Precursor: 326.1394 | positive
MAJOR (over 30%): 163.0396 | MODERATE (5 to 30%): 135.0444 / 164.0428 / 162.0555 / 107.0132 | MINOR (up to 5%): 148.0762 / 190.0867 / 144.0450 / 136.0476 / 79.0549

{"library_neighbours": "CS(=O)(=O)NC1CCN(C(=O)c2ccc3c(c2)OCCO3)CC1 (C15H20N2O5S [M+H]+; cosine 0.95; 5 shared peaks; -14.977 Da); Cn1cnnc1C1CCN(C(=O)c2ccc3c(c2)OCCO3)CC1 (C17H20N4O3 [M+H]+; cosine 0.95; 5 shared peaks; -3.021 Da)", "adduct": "[M+H]+", "candidate_formulas": "C12H19N7O2S (+0.1 ppm), C19H19NO4 (+2.2 ppm), C11H20F5NO4 (+2.7 ppm); 44 CHNOPSFCl formulas within 10 ppm", "formula": "C19H19NO4", "fragments": "163.0396 C9H7O3+; 162.0555 C9H8NO2+; 135.0444 C8H7O2+; 107.0132 C6H3O2+", "rdbe": "11", "groups": "amide, phenol, benzene ring", "smiles": "N1(C(=O)c2ccc3c(c2)OCCO3)CCC(C)c2cccc(O)c21", "instrument": "Bruker timsTOF Pro 2", "collision_energy": "40 eV", "ccs": "173.9"}
